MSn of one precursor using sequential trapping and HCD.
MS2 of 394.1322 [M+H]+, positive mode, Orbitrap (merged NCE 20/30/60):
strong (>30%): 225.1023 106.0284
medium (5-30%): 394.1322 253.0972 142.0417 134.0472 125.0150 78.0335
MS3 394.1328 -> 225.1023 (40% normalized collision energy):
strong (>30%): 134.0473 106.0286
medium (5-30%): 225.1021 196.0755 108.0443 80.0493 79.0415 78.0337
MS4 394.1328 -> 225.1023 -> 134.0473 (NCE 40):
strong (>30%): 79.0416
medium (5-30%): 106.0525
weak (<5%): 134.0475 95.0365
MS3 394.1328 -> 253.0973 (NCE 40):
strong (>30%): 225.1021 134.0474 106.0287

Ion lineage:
C22H21ClN3O2+ -(C8H8ClNO)-> C14H13N2O+ -(C7H7)-> C7H6N2O+
C22H21ClN3O2+ -(C7H8ClN)-> C15H13N2O2+
Formula	C22H20ClN3O2
Smiles	O=C(NC(Cc1ccccc1)C(=O)NCc1ccccc1Cl)c1cccnc1
